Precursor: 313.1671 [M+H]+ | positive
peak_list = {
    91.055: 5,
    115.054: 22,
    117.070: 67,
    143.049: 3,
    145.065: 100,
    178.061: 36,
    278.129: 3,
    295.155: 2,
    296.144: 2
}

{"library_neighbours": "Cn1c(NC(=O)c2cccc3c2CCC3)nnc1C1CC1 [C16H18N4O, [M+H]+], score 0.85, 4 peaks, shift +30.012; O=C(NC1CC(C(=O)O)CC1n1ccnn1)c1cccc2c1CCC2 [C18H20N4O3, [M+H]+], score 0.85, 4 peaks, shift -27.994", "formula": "C17H20N4O2", "smiles": "CC(C)c1n[nH]c(C(N)=O)c1NC(=O)c1cccc2c1CCC2", "instrument": "Bruker timsTOF Pro 2", "collision_energy": "40 eV", "ccs": "176.9"}
